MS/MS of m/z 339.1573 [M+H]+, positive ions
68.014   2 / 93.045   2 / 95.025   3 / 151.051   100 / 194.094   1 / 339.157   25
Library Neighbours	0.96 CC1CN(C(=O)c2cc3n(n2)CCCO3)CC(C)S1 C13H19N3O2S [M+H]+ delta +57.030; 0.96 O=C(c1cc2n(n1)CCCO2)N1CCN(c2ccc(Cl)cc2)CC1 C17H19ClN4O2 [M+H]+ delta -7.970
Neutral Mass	338.1491
Formula	C17H18N6O2
Fragments	151.051 C7H7N2O2+
Groups	amide; nitrile; pyridine; piperazine; pyrazole
Smiles	N#Cc1ccnc(N2CCN(C(=O)c3cc4n(n3)CCCO4)CC2)c1
Name	2-(4-{5H,6H,7H-pyrazolo[3,2-b][1,3]oxazine-2-carbonyl}piperazin-1-yl)pyridine-4-carbonitrile
Instrument	Bruker timsTOF Pro 2
Collision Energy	stepped 20/40/60 eV
Ccs	185.2
